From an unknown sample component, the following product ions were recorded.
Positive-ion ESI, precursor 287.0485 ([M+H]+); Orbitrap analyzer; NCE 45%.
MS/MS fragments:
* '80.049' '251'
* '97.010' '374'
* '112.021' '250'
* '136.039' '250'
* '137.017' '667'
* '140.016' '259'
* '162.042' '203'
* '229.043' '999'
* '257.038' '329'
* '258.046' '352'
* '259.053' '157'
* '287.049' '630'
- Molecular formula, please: C14H10N2O3S
- What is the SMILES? c1cc(-c2csc(Nc3ccc4c(c3)OCO4)n2)co1
